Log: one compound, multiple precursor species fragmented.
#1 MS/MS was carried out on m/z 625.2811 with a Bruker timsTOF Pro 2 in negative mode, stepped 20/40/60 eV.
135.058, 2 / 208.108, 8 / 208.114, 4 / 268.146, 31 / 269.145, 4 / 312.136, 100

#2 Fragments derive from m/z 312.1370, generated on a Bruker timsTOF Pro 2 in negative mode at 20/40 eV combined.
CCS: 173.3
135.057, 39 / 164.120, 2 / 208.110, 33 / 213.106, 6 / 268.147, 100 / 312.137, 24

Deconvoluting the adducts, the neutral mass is 313.1442 from 625.2811 as [2M-H]-; 313.1443 from 312.1370 as [M-H]-.
Q: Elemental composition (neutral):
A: C14H20FN3O4
Q: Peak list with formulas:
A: from the [2M-H]- precursor, 312.136 C14H19FN3O4-; 208.108 C10H14N3O2-
Q: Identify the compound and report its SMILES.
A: Cn1nc(C2CCCN(C(=O)OCCCF)C2)cc1C(=O)O
